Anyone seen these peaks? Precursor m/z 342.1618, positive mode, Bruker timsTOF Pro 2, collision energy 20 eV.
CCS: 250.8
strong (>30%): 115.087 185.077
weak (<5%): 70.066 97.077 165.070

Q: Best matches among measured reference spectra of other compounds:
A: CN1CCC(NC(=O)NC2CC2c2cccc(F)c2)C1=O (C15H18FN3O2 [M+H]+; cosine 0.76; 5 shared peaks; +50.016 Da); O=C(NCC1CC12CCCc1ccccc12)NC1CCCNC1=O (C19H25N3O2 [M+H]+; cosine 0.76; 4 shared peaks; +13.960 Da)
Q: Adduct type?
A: [M+H]+
Q: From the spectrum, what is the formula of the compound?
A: C19H20FN3O2
Q: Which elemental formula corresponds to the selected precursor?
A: C19H21FN3O2+
Q: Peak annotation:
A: 185.077 C13H10F+, 115.087 C5H11N2O+, 70.066 C4H8N+
Q: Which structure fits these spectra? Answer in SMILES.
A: O=C(NC1CCCNC1=O)NC(c1ccccc1)c1cccc(F)c1
